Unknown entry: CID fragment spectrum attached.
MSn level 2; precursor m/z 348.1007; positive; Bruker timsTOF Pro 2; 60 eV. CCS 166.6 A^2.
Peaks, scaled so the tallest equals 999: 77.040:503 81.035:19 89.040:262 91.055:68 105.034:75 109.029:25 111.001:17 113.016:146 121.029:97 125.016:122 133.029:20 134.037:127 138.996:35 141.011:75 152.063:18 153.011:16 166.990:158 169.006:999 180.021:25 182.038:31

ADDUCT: [M+H]+
FORMULA: C18H18ClNO4
SMILES: CN(Cc1c(Cl)cccc1C(=O)O)CC1COc2ccccc2O1
NAME: 3-chloro-2-({[(2,3-dihydro-1,4-benzodioxin-2-yl)methyl](methyl)amino}methyl)benzoic acid
